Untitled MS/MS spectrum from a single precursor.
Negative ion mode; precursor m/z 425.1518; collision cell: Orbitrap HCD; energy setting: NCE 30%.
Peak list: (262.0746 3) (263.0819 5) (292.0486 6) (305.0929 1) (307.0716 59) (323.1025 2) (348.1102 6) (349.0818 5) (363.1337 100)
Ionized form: [M-H]-. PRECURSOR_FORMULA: C23H22FN2O5-. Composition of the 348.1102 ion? C20H16N2O4-. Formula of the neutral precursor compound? C23H23FN2O5. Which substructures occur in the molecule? ester, amide, methoxy, benzene ring, indole, aryl fluoride. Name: CBP/p300-IN-1. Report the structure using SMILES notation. COc1ccc2c(c1)c(C(=O)Nc1cc(C(=O)OC(C)(C)C)ccc1F)cn2C(C)=O.
